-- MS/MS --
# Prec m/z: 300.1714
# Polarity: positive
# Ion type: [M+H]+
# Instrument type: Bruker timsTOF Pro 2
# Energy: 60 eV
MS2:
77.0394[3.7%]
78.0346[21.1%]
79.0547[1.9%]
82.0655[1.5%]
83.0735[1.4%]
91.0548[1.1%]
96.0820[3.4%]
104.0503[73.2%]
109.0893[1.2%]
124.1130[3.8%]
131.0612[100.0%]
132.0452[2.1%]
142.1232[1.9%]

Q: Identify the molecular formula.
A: C17H21N3O2
Q: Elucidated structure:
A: O=C(Cc1cnn2ccccc12)N1CCCC1C1CCCO1
